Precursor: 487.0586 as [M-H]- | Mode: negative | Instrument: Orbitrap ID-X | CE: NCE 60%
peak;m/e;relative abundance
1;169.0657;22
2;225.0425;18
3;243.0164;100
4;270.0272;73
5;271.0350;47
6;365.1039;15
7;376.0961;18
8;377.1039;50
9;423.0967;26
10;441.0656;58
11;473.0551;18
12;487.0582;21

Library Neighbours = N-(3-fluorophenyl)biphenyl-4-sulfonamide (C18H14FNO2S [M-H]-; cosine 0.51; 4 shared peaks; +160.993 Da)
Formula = C25H16N2O7S
Precursor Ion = C25H15N2O7S-
Neutral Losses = NO2 (a nitro radical) to 441.0656
Groups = phenol; aniline nitrogen; nitro; sulfonamide; benzene ring
Smiles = c1c(NS(=O)(=O)c2ccc(-c3ccccc3)cc2)cc2oc3ccc([N+](=O)[O-])cc3c(=O)c2c1O
Name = PGAM1-IN-2
